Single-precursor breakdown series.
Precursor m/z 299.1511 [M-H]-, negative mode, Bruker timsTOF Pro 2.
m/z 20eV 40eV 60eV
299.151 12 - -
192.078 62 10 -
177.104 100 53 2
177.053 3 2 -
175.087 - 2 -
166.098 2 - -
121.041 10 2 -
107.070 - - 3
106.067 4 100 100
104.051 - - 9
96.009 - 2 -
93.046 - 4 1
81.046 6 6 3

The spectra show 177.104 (C10H13N2O-) as the strongest signal at low energy, with 106.067 (C7H8N-) taking its place at high energy.
{"fragments": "192.078 C9H10N3O2-, 177.104 C10H13N2O-, 106.067 C7H8N-", "formula": "C16H20N4O2", "smiles": "Cc1ccc(NC(=O)CN(C)C(=O)Cn2ccnc2C)cc1"}
